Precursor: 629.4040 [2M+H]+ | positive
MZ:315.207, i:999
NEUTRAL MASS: 314.1994
FORMULA: C19H26N2O2
PRECURSOR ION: C38H53N4O4+
FRAGMENTS: 315.207 C19H27N2O2+
INSTRUMENT: Bruker timsTOF Pro 2
COLLISION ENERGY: 20 eV
